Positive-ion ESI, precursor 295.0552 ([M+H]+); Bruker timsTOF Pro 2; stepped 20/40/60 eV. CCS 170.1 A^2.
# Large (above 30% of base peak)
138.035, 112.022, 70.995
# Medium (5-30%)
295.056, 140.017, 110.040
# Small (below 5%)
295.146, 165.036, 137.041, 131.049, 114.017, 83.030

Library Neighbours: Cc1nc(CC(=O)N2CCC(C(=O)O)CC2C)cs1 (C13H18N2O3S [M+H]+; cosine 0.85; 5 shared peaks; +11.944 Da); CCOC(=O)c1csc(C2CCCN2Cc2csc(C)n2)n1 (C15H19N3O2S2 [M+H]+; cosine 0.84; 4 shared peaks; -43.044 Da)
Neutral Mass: 294.0474
Formula: C13H11FN2O3S
Fragments: 140.017 C6H6NOS+; 138.035 C7H5FNO+; 112.022 C5H6NS+; 110.040 C6H5FN+
Smiles: Cc1nc(CC(=O)Nc2ccc(C(=O)O)c(F)c2)cs1
